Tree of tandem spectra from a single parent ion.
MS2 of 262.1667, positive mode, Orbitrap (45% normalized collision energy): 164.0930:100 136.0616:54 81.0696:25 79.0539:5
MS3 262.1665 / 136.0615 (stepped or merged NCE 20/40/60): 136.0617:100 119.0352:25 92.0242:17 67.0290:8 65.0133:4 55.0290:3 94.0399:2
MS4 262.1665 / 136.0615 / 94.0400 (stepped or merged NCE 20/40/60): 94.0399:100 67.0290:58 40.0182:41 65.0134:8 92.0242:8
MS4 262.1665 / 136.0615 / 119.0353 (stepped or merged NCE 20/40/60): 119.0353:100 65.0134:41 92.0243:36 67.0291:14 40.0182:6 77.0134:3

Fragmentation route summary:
C13H20N5O+, minus C8H14O gives C5H6N5+, minus CH2N2 gives C4H4N3+
C13H20N5O+, minus C8H14O gives C5H6N5+, minus H3N gives C5H3N4+
Question: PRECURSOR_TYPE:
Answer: [M+H]+
Question: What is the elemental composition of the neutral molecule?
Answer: C13H19N5O
Question: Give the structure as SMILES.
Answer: n1cnc(NC2CCC(O)CC2)c2ncn(CC)c12
